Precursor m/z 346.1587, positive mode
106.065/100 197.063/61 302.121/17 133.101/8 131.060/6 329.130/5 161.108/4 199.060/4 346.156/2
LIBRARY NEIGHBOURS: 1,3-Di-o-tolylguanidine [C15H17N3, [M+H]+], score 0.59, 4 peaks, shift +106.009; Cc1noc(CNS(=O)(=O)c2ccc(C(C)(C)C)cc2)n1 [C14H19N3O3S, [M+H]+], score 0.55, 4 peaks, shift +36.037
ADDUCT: [M+NH4]+
CANDIDATE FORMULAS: C16H14F2N6 (+0.2 ppm), C18H20N2O2S (+1.0 ppm), C14H20N2O7 (-6.6 ppm); 58 CHNOPSFCl formulas within 10 ppm
FORMULA: C18H20N2O2S
FRAGMENTS: 329.130 C18H21N2O2S+, 302.121 C17H20NO2S+, 197.063 C10H13O2S+, 133.101 C10H13+, 131.060 C8H7N2+, 106.065 C7H8N+
GROUPS: aniline nitrogen; nitrile; sulfonamide; benzene ring
SMILES: CC(C)(C)c1ccc(S(=O)(=O)N(CC#N)c2ccccc2)cc1
INSTRUMENT: Bruker timsTOF Pro 2
COLLISION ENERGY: 20 eV
CCS: 187.7
